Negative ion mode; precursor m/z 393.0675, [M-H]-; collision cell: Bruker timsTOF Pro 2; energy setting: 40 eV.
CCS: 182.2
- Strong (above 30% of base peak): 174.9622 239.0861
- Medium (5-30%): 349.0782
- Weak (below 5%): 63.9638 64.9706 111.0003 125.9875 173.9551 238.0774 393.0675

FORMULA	C18H19ClN2O4S
SMILES	O=C(O)c1ccc(CN2CCN(S(=O)(=O)c3cccc(Cl)c3)CC2)cc1
